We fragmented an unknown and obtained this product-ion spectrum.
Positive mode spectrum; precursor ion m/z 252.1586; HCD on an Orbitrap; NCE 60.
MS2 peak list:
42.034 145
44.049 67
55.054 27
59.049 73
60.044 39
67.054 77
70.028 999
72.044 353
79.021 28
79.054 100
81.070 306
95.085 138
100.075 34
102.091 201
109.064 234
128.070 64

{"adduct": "[M+H-H2O]+", "formula": "C14H23NO4", "smiles": "O=C(CC1(CC(=O)O)CCCC1)N1CCOCC1C"}
